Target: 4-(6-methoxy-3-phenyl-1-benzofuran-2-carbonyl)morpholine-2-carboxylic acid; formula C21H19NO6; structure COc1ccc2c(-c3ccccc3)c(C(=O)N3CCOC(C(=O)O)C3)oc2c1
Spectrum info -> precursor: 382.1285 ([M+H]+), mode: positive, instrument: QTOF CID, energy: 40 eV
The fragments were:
[195.0810,0.182][C14H11O+] [223.0758,0.137][C15H11O2+] [251.0709,1.000][C16H11O3+]
Collision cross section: 188.6
